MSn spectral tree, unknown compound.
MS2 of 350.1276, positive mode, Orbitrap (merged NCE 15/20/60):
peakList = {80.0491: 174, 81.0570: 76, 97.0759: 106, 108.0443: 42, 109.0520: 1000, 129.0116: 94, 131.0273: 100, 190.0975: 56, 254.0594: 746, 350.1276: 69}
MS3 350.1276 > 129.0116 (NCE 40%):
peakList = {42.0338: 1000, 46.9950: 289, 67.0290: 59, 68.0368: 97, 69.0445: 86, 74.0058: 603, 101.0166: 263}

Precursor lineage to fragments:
C15H20N5O3S+ -(C11H15N3O2)-> C4H5N2OS+
ADDUCT	[M+H]+
FORMULA	C15H19N5O3S
SMILES	c1ccc(C(CNS(=O)(=O)c2cn(C)cn2)n2nc(C)cc2C)o1
